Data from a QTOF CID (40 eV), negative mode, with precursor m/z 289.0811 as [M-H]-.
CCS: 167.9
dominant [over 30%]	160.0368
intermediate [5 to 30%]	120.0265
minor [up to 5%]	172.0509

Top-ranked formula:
C12H13F3N2O3
Enter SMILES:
COC(=O)CNC(=O)CNc1cccc(C(F)(F)F)c1
